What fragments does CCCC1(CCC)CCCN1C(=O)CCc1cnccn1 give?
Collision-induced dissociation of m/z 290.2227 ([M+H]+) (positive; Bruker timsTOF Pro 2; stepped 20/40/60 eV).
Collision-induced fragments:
Small peaks (0-5%): 80.0500
Mid-size peaks (5-30%): 79.0295	290.2230
Big peaks (30-100%): 107.0613	135.0563
Ion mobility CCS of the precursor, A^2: 172.3
